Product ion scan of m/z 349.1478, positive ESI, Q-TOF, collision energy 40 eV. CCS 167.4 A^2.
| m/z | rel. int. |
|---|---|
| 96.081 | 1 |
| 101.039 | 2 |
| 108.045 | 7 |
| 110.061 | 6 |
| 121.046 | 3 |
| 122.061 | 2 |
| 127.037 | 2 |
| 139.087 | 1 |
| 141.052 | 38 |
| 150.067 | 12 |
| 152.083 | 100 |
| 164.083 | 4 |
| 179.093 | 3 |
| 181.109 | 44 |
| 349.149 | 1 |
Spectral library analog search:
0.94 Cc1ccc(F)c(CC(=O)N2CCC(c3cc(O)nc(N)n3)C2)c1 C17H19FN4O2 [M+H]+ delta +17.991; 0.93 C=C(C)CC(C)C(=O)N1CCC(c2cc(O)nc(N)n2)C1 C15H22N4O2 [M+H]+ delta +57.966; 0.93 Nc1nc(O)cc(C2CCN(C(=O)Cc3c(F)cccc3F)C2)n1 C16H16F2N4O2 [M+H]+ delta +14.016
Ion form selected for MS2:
[M+H]+
Neutral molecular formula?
C17H18F2N4O2
Give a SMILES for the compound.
Nc1nc(O)cc(C2CCN(C(=O)CCc3cccc(F)c3F)C2)n1
